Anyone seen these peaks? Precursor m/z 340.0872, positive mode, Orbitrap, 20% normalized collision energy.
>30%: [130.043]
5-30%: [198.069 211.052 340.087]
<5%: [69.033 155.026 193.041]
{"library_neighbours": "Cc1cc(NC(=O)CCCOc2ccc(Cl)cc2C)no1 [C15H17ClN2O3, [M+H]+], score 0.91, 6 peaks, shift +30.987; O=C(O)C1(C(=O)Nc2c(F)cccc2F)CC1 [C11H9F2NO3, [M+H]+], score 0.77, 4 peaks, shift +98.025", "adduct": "[M+H]+", "formula": "C15H18ClN3O2S", "name": "4-(4-chloro-2-methylphenoxy)-N-(5-ethyl-1,3,4-thiadiazol-2-yl)butanamide", "smiles": "CCc1nnc(NC(=O)CCCOc2ccc(Cl)cc2C)s1"}
